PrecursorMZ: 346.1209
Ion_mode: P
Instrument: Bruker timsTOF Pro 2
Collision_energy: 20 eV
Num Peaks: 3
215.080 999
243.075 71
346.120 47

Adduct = [M+H]+
Neutral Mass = 345.1123
Candidate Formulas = C15H18F3N3OS (+3.9 ppm), C11H25Cl2N5OS (-6.0 ppm), C14H20FN3O4S (-6.5 ppm), C12H16F5N3O3 (+7.1 ppm), C10H21F2N5O2S2 (+9.1 ppm); 74 CHNOPSFCl formulas within 10 ppm
Formula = C15H18F3N3OS
Fragments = 243.075 C11H10F3N2O+; 215.080 C10H10F3N2+
Smiles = O=C(C1CCCN1c1cccc(C(F)(F)F)n1)N1CCSCC1
